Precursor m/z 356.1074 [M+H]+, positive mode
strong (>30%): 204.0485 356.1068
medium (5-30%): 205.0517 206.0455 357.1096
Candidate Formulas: C13H20F3N3OS2 (+0.4 ppm), C12H16F3N3O6 (+2.8 ppm), C18H17N3O3S (+3.0 ppm), C13H22ClNO8 (-9.2 ppm); 94 CHNOPSFCl formulas within 10 ppm
Formula: C18H17N3O3S
Smiles: CNC(=O)c1ccc(=O)n(Cc2csc(-c3ccccc3OC)n2)c1
Name: 1-{[2-(2-methoxyphenyl)-1,3-thiazol-4-yl]methyl}-N-methyl-6-oxo-1,6-dihydropyridine-3-carboxamide
Instrument: Bruker timsTOF Pro 2
Collision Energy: 20 eV
Ccs: 184.2
